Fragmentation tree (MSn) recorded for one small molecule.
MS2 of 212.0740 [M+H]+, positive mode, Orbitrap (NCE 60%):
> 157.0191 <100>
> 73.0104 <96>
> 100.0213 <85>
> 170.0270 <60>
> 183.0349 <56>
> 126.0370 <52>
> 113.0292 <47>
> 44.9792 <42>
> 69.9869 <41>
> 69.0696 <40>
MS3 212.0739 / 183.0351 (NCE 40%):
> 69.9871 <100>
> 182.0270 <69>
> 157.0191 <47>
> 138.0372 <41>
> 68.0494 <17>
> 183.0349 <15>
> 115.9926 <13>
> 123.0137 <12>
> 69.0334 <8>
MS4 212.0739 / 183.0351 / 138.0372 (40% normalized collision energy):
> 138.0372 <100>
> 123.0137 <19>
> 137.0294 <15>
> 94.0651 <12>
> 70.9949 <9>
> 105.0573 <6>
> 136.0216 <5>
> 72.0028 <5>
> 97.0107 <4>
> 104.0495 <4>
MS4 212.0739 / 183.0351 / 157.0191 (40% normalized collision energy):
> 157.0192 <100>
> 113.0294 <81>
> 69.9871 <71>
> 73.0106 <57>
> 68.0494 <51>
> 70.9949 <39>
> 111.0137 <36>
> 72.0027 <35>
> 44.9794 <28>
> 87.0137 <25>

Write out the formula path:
C10H14NO2S+, minus C2H5 gives C8H9NO2S+, minus CHO2 gives C7H8NS+
C10H14NO2S+, minus C2H5 gives C8H9NO2S+, minus C2H2 gives C6H7NO2S+
What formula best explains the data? C10H13NO2S
Give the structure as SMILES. Cc1nc(C2CCCC2)sc1C(=O)O
